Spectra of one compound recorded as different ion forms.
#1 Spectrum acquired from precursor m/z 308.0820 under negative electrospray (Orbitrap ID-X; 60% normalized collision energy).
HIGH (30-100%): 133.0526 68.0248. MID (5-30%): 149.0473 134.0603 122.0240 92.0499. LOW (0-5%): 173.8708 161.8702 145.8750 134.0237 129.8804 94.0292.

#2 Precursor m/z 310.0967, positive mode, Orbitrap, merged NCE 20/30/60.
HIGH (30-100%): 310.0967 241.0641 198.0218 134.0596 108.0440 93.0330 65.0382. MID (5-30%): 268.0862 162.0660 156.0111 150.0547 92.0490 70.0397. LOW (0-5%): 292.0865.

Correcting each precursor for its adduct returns 309.0893 from 308.0820 as [M-H]-, 309.0894 from 310.0967 as [M+H]+.
- Which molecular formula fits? C12H15N5O3S
- Annotate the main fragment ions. from the [M+H]+ precursor, 268.0862 C10H14N5O2S+, 241.0641 C10H13N2O3S+, 198.0218 C8H8NO3S+, 134.0596 C8H8NO+, 70.0397 C2H4N3+
- Suggested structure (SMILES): c1cc(NC(C)=O)ccc1S(=O)(=O)NCCn1cncn1
